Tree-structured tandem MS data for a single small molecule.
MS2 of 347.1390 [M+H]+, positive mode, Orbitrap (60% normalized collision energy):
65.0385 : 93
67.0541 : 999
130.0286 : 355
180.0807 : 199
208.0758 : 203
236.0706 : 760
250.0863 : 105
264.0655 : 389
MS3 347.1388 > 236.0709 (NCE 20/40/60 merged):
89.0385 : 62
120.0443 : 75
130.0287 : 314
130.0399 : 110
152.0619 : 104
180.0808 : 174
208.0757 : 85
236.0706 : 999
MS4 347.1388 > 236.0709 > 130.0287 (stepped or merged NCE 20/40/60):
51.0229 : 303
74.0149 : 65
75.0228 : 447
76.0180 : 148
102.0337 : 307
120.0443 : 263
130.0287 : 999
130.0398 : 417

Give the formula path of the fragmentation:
C21H19N2O3+ -(C6H9NO)-> C15H10NO2+ -(C7H6O)-> C8H4NO+
{"formula": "C21H18N2O3", "smiles": "Cc1cc(N2C(=O)c3ccccc3C2=O)ccc1C(=O)N1CC=CCC1"}
